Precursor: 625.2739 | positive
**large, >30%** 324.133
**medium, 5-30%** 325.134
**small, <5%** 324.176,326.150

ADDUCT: [2M+Na]+
NEUTRAL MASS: 301.1426
FORMULA: C16H19N3O3
PRECURSOR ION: C32H38N6NaO6+
INSTRUMENT: Bruker timsTOF Pro 2
COLLISION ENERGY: 40 eV
CCS: 241.4
